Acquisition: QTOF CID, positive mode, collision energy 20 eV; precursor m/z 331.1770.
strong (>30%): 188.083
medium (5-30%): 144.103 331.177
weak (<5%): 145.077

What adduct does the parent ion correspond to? [M+H]+
Predicted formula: C17H22N4O3
Which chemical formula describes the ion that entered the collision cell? C17H23N4O3+
What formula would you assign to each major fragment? 188.083 C10H10N3O+, 144.103 C7H14NO2+
Groups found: ester; methoxy; urea; benzene ring; piperidine; imidazole
2D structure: COC(=O)C1CCCN(C(=O)NCc2nc3ccccc3n2C)C1
